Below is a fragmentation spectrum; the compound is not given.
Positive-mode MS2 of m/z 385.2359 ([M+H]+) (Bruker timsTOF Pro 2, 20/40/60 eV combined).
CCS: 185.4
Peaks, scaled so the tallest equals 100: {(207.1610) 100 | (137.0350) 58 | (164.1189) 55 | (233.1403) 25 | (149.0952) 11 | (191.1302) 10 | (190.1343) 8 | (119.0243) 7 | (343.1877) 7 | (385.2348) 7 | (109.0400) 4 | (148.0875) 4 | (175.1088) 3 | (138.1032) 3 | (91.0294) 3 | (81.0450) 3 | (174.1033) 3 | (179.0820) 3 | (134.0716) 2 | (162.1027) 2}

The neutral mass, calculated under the [M+H]+ assumption, is 385.2359 - 1.0073 = 384.2286 Da.
Of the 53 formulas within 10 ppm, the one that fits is C20H28N6O2 (+3.3 ppm, RDBE 10).
Working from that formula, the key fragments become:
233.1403 C12H17N4O+, loss of C8H12N2O
207.1610 C11H19N4+, loss of C9H10N2O2
191.1302 C10H15N4+, loss of C10H14N2O2
190.1343 C11H16N3+, loss of C9H13N3O2
164.1189 C9H14N3+, loss of C11H15N3O2
137.0350 C6H5N2O2+, loss of C14H24N4
119.0243 C6H3N2O+, loss of C14H26N4O
Here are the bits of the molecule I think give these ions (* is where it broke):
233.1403 *C(=O)N1CCN(c2nccc(C(C)C)n2)CC1
207.1610 *N1CCN(c2nccc(C(C)C)n2)CC1
190.1343 *CCN(CC*)c1nccc(C(C)C)n1
137.0350 *Oc1ncccc1NC(*)=O
Hit: 4-[4-(propan-2-yl)pyrimidin-2-yl]-N-[2-(propan-2-yloxy)pyridin-3-yl]piperazine-1-carboxamide, C20H28N6O2, CC(C)Oc1ncccc1NC(=O)N1CCN(c2nccc(C(C)C)n2)CC1
